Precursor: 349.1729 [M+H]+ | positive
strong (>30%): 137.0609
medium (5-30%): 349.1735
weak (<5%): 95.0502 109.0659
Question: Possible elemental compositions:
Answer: C22H24N2S (-1.1 ppm), C19H22F2N2O2 (+2.0 ppm), C12H25N6O4P (-5.4 ppm), C18H24N2O5 (-8.3 ppm), C9H26ClFN8OS (+9.6 ppm); 56 CHNOPSFCl formulas within 10 ppm
Question: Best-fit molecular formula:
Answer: C19H22F2N2O2
Question: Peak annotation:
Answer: 137.0609 C8H9O2+
Question: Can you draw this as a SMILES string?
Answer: Cc1oc(C)c(C(=O)NCC2CCN(c3ccc(F)c(F)c3)C2)c1C
Question: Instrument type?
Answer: Bruker timsTOF Pro 2
Question: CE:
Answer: stepped 20/40/60 eV
Question: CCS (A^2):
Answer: 181.9
